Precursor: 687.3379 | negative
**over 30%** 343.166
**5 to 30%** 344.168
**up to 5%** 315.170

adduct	[2M-H]-
formula	C19H24N2O4
smiles	CC(C)(C)c1cccc(NC(=O)c2coc(C3CCOCC3)n2)c1O
name	N-(3-tert-butyl-2-hydroxyphenyl)-2-(oxan-4-yl)-1,3-oxazole-4-carboxamide
instrument	Bruker timsTOF Pro 2
collision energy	40 eV
ccs	264.1
